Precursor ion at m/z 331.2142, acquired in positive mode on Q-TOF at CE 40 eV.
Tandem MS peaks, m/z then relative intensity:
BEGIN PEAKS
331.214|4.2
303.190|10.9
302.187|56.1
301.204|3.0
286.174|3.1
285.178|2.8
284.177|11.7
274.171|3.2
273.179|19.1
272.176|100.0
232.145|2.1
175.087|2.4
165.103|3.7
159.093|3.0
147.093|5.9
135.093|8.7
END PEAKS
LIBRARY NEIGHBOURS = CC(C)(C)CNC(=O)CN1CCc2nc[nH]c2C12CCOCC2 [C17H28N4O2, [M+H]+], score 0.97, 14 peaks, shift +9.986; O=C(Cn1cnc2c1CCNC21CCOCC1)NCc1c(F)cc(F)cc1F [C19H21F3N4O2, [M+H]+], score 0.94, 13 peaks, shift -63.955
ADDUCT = [M+H]+
FORMULA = C18H26N4O2
PRECURSOR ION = C18H27N4O2+
FRAGMENTS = 302.187 C17H24N3O2+, 284.177 C17H22N3O+, 272.176 C16H22N3O+
SMILES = C1COCCC12NCCc1c2ncn1CC(=O)NCC1CC=CC1
NAME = N-[(cyclopent-3-en-1-yl)methyl]-2-{1,5,6,7-tetrahydrospiro[imidazo[4,5-c]pyridine-4,4'-oxan]-1-yl}acetamide
